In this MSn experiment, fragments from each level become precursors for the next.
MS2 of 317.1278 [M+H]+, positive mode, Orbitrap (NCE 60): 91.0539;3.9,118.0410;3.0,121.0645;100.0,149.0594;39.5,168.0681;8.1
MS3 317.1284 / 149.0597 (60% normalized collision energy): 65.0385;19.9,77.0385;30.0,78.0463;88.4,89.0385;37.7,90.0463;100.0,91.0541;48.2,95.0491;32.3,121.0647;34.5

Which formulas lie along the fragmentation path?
C20H17N2O2+, minus C11H8N2 gives C9H9O2+
Elemental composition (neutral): C20H16N2O2
What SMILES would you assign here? CC(=O)Oc1ccc(Cn2cnc3cc4ccccc4cc32)cc1
